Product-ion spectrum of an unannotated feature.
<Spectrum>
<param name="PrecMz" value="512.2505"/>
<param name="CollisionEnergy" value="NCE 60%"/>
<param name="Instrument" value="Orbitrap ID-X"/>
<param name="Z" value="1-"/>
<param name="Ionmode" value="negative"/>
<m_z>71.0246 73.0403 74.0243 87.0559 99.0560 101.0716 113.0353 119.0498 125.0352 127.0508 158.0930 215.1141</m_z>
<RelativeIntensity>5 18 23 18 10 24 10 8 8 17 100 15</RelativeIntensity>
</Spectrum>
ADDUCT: [M-H]-
FORMULA: C26H35N5O6
NAME: DAMGO
SMILES: c1(CC(C(=O)NCCO)N(C)C(=O)CNC(=O)C(C)NC(=O)C(N)Cc2ccc(O)cc2)ccccc1
